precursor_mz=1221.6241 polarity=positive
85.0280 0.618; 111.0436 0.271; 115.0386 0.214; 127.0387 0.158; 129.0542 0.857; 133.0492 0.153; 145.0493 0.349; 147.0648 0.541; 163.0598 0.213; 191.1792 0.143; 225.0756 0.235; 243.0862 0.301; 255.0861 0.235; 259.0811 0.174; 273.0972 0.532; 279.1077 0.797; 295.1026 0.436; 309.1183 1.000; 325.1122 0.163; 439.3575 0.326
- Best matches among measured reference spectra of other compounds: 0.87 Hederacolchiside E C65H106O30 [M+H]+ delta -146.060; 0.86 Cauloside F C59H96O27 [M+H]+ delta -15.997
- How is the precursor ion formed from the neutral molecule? [M+H]+
- Formula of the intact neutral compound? C59H96O26
- For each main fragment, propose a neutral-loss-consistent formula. 309.1183 C12H21O9+; 279.1077 C11H19O8+; 129.0542 C6H9O3+
- Structural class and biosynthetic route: Terpenoids; Triterpenoids
- Any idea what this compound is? Ciwujianoside A1
- Top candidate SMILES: CC1(C)CCC2(C(=O)OC3OC(COC4OC(CO)C(OC5OC(C)C(O)C(O)C5O)C(O)C4O)C(O)C(O)C3O)CCC3(C)C(=CCC4C5(C)CCC(OC6OCC(O)C(O)C6OC6OC(CO)C(O)C(O)C6O)C(C)(C)C5CCC43C)C2C1
- MS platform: Orbitrap ID-X
- Which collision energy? NCE 20
